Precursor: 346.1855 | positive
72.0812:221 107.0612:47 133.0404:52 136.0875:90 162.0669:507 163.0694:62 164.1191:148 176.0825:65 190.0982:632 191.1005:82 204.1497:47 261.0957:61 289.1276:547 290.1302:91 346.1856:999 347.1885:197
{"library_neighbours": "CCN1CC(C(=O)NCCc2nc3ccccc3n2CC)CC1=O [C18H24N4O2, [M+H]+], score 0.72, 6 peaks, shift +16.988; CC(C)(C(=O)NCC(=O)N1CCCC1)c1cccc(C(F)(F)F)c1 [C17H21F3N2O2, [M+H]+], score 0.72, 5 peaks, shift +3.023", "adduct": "[M+H]+", "candidate_formulas": "C10H28N5O6P (+1.5 ppm), C15H22F3N5O (+1.7 ppm), C14H30Cl2FN3O (+9.3 ppm); 37 CHNOPSFCl formulas within 10 ppm", "formula": "C15H22F3N5O", "precursor_ion": "C15H23F3N5O+", "fragments": "289.1276 C12H16F3N4O+, 261.0957 C10H12F3N4O+, 204.1497 C12H18N3+, 190.0982 C10H12N3O+, 176.0825 C9H10N3O+, 162.0669 C8H8N3O+, 133.0404 C7H5N2O+, 72.0812 C4H10N+", "smiles": "CN1CCCN(c2ccc(CNC(=O)NCC(F)(F)F)cn2)CC1", "instrument": "Bruker timsTOF Pro 2", "collision_energy": "20/40/60 eV combined", "ccs": "175.7"}
